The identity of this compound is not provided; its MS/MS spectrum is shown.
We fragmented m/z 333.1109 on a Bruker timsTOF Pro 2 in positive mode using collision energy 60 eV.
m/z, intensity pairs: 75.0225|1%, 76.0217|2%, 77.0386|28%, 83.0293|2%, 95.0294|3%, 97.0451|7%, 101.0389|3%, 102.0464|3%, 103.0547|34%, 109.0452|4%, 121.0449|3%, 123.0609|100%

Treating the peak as [M+H]+ leaves a neutral of 333.1109 - 1.0073 = 332.1036 Da.
Elemental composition C14H21FN2O2S2 (+2.3 ppm, RDBE 5), picked from 78 formulas within 10 ppm.
Fragment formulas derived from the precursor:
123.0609 C8H8F+, loss of C6H14N2O2S2
121.0449 C8H6F+, loss of C6H16N2O2S2
109.0452 C7H6F+, loss of C7H16N2O2S2; fluorobenzyl
103.0547 C8H7+, loss of C6H15FN2O2S2
102.0464 C8H6+, loss of C6H16FN2O2S2
97.0451 C6H6F+, loss of C8H16N2O2S2
77.0386 C6H5+, loss of C8H17FN2O2S2; phenyl
Matched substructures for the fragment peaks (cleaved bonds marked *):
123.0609 *Cc1cc(F)ccc1C
121.0449 *Cc1cc(F)ccc1C
109.0452 *c1cc(F)ccc1C
103.0547 *Cc1cc(*)ccc1C
Compound: Cc1ccc(F)cc1CNCCS(=O)(=O)N1CCSCC1; Formula: C14H21FN2O2S2
